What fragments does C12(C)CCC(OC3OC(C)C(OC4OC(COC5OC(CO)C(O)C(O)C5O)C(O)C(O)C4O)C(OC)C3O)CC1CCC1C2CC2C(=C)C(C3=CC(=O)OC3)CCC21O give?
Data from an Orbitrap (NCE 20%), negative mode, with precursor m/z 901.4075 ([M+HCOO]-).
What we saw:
323.0964 0.458
263.0771 0.135
221.0655 0.225
179.0560 0.339
161.0452 1.000
159.0298 0.099
143.0345 0.197
125.0245 0.170
119.0347 0.193
113.0242 0.309
101.0241 0.612
89.0242 0.315
71.0135 0.441
59.0136 0.105
